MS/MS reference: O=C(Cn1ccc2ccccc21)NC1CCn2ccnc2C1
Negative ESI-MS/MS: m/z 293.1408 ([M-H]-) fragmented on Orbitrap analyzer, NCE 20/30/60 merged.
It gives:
41.9980=141[CNO-] 81.0453=113[C4H5N2-] 116.0500=37[C8H6N-] 130.0657=22[C9H8N-] 162.0669=52[C8H8N3O-] 173.0716=72[C10H9N2O-] 293.1411=1000[C17H17N4O-]
